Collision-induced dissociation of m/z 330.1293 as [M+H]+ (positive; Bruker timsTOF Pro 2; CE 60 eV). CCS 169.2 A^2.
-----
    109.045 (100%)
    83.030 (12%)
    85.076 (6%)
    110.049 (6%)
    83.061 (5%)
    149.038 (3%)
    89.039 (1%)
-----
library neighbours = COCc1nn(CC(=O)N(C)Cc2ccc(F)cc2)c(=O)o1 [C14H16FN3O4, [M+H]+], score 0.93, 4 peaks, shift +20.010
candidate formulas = C14H20FN3O3S (+3.3 ppm), C25H15N (+4.8 ppm), C16H21ClFNO3 (+8.0 ppm), C11H22ClF2N5S (-9.8 ppm); 53 CHNOPSFCl formulas within 10 ppm
formula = C14H20FN3O3S
fragments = 109.045 C7H6F+; 85.076 C4H9N2+; 83.061 C4H7N2+
smiles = CN(C)S(=O)(=O)N1CCN(C(=O)Cc2ccccc2F)CC1
